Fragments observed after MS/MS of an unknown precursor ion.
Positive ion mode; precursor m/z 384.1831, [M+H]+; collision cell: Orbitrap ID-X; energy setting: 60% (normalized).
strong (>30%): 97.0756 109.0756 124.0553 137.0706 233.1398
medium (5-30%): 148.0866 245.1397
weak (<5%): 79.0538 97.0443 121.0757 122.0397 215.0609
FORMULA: C20H22FN5O2
SMILES: CCCc1cc(=O)n(CC(=O)Nc2cccc(F)c2)c(-n2nc(C)cc2C)n1
